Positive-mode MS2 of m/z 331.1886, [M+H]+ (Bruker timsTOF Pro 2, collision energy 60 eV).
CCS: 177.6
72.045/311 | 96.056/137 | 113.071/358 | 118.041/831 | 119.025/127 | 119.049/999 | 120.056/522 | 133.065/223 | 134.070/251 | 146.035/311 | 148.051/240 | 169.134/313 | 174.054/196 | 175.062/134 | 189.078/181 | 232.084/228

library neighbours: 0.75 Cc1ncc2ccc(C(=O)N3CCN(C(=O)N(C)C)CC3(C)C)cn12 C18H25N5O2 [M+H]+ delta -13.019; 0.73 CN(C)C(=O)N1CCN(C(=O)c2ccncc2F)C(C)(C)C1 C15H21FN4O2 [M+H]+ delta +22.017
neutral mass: 330.1804
candidate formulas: C16H22N6O2 (+2.7 ppm), C20H26O4 (-5.4 ppm), C11H28FN4O4P (-5.7 ppm), C17H27FO5 (-8.9 ppm), C10H27ClN6O4 (+9.4 ppm); 37 CHNOPSFCl formulas within 10 ppm
formula: C16H22N6O2
fragments: 232.084 C10H10N5O2+; 169.134 C9H17N2O+; 148.051 C7H6N3O+; 146.035 C7H4N3O+; 120.056 C6H6N3+; 118.041 C6H4N3+; 113.071 C5H9N2O+; 72.045 C3H6NO+
smiles: CN(C)C(=O)N1CCN(C(=O)c2ccc3nncn3c2)C(C)(C)C1
